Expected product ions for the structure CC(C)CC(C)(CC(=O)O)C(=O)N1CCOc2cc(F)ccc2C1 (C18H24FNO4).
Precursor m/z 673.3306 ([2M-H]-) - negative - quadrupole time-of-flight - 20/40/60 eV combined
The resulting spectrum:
151.077 2 C9H11O2-
166.067 23 C9H9FNO-
168.140 11 C10H18NO-
194.119 14 C11H16NO2-
212.130 100
336.162 90 C18H23FNO4-
